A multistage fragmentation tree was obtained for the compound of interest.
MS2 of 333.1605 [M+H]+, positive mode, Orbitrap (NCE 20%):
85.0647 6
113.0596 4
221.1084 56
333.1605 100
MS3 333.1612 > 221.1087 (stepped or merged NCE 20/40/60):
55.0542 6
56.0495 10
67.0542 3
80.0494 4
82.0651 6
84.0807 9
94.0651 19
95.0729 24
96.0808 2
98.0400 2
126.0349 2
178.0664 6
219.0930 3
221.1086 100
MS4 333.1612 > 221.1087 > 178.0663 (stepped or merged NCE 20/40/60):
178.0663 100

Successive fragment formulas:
C18H22FN2O3+ -(C6H8O2)-> C12H14FN2O+ -(C2H5N)-> C10H9FNO+
Best-fit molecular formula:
C18H21FN2O3
Enter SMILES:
C1CCC(C(=O)N2CCC(c3noc4cc(F)ccc34)CC2)CO1
